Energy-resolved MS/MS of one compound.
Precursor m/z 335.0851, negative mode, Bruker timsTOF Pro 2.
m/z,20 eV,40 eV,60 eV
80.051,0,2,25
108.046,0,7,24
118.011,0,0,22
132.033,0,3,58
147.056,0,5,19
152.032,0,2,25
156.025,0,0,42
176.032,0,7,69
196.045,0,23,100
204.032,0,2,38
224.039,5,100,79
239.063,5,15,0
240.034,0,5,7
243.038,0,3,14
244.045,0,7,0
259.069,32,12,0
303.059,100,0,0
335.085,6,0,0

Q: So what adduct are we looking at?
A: [M-H]-
Q: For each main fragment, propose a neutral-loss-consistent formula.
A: 303.059 C15H9F2N2O3-, 259.069 C14H9F2N2O-, 243.038 C13H5F2N2O-, 239.063 C14H8FN2O-, 204.032 C10H6NO4-, 152.032 C8H4F2N-, 147.056 C8H7N2O-, 132.033 C7H4N2O-
Q: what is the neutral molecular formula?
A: C16H14F2N2O4
Q: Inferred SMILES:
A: COC(=O)C(NC(=O)c1ccn(C)c(=O)c1)c1cc(F)ccc1F
